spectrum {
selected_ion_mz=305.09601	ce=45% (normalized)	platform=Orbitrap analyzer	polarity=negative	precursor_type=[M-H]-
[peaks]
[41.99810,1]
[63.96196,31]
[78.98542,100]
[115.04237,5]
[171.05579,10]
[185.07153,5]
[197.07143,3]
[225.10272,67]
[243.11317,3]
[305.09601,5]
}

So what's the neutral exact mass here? 306.1038. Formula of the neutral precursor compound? C15H18N2O3S. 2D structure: CS(=O)(=O)C1CCCN(C(=O)c2ccc3cc[nH]c3c2)C1.
